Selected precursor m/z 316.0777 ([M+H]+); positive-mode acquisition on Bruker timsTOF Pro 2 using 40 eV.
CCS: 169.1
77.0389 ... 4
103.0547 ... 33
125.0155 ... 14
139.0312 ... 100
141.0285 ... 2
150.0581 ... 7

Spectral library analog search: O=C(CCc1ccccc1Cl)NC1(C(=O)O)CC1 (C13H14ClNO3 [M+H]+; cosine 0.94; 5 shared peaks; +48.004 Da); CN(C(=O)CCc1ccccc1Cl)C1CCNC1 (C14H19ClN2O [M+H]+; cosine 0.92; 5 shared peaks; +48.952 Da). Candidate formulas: C15H13F4NS (-0.2 ppm), C14H18ClNO3S (+2.6 ppm), C20H13NOS (-4.3 ppm), C8H16F2N5O2PS (-8.3 ppm); 60 CHNOPSFCl formulas within 10 ppm. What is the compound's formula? C14H18ClNO3S. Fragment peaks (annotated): 139.0312 C8H8Cl+; 125.0155 C7H6Cl+; 103.0547 C8H7+. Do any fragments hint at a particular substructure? 125.0155 = chlorobenzyl, 77.0389 = phenyl. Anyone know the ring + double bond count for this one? 6. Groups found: amide; sulfone; benzene ring; aryl chloride. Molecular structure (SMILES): CC1C(NC(=O)CCc2ccccc2Cl)CCS1(=O)=O.
